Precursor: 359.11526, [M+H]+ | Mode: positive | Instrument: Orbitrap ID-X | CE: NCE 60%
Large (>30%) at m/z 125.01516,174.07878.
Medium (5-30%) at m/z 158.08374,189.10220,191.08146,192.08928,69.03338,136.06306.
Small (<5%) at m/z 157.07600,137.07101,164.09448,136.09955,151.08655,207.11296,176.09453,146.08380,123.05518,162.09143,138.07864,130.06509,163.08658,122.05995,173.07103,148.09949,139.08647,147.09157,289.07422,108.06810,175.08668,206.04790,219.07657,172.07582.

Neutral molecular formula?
C19H19ClN2O3
SMILES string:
COc1ccc(NC(=O)Cc2ccc(Cl)cc2)cc1N1CCCC1=O
